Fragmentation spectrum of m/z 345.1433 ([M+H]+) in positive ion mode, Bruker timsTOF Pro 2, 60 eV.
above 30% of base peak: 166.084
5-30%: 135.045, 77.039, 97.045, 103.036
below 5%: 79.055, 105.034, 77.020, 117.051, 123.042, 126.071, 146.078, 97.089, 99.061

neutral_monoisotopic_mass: 344.1348. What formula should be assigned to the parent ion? C16H20F3N2O3+. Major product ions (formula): 166.084 C7H11F3N+; 135.045 C8H7O2+; 105.034 C7H5O+; 103.036 C5H5F2+; 97.045 C6H6F+; 77.039 C6H5+. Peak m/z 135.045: C8H7O2+. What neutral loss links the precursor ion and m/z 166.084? C9H9NO3. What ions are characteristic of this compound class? 77.039 = phenyl. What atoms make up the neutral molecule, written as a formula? C16H19F3N2O3. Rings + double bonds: 7. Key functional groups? amide; tertiary amine; benzene ring; piperidine; trifluoromethyl. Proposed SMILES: O=C(CN1CCC(C(F)(F)F)CC1)NCc1cccc2c1OCO2.
